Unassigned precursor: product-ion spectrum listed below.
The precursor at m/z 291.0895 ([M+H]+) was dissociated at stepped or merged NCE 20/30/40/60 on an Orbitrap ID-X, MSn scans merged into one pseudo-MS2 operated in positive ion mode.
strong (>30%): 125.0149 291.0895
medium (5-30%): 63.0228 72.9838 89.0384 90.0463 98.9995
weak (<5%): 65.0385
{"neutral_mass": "290.0822", "precursor_ion": "C15H16ClN2O2+", "diagnostic_ions": "125.0149 = chlorobenzyl", "formula": "C15H15ClN2O2", "smiles": "Cc1nn(Cc2ccccc2Cl)c(C)c1C=CC(=O)O"}
